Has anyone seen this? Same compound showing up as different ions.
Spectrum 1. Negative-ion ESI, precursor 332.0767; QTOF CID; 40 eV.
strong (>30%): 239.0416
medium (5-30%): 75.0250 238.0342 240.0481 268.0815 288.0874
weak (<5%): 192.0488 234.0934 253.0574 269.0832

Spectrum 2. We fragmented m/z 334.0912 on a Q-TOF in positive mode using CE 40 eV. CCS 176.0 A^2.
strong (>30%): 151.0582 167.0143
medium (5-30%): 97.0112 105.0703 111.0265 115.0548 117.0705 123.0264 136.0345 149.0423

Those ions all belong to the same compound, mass 333.0840 from 332.0767 as [M-H]-, 333.0839 from 334.0912 as [M+H]+.
formula	C17H16FNO3S
fragments	from the [M-H]- precursor, 288.0874 C16H15FNOS-
smiles	c1(F)cc(C(=O)O)ccc1C(=O)N1CCc2sccc2C1CC
